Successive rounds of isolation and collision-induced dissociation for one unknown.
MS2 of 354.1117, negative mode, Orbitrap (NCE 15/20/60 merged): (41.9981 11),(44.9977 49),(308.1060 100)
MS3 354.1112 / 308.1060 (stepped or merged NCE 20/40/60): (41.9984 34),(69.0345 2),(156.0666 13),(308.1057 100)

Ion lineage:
C17H21ClNO5-, minus CH2O2 gives C16H19ClNO3-
Q: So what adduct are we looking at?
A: [M+HCOO]-
Q: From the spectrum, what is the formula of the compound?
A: C16H20ClNO3
Q: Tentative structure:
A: O=C(NCC1(O)CCOCC1)C1(c2ccc(Cl)cc2)CC1
